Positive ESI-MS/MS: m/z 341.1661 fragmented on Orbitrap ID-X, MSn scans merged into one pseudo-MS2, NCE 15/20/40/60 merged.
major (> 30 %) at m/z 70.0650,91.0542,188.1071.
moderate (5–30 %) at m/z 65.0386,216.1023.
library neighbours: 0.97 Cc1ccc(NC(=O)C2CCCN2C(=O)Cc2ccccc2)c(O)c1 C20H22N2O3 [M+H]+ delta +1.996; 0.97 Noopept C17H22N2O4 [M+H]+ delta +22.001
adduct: [M+H]+
formula: C20H21FN2O2
precursor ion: C20H22FN2O2+
fragments: 216.1023 C13H14NO2+; 188.1071 C12H14NO+; 91.0542 C7H7+; 70.0650 C4H8N+; 65.0386 C5H5+
diagnostic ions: 91.0542 = benzyl/tropylium, 70.0650 = pyrrolinium (proline/pyrrolidine immonium)
smiles: C(=O)(Cc1ccccc1)N1CCCC1C(=O)Nc1cc(F)ccc1C
